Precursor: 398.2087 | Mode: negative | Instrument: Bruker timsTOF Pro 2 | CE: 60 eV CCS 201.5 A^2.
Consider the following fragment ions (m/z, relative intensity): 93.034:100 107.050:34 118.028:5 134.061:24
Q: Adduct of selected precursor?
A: [M+HCOO]-
Q: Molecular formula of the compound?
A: C21H27N3O2
Q: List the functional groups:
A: tertiary amine, urea, benzene ring
Q: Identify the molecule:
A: 3-(2,3-dihydro-1-benzofuran-3-yl)-1-[(2-{[methyl(propan-2-yl)amino]methyl}phenyl)methyl]urea
Q: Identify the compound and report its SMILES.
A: CC(C)N(C)Cc1ccccc1CNC(=O)NC1COc2ccccc21
